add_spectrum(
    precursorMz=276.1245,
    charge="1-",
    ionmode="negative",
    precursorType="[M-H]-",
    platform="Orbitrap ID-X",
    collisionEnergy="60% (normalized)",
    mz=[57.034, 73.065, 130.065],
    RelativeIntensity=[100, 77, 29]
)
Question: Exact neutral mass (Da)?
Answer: 277.1314
Question: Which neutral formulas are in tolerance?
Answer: C15H19NO4 (+1.3 ppm), C13H21F2NOS (+2.1 ppm), C12H20FNO5 (-2.8 ppm); 7 CHNOPSFCl formulas within 5 ppm
Question: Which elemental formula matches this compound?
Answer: C15H19NO4
Question: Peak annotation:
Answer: 73.065 C4H9O-, 57.034 C3H5O-
Question: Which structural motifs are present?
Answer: carboxylic acid, carbamate, benzene ring
Question: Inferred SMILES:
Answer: CC(C)(C)OC(=O)N1CCc2ccccc2C1C(=O)O
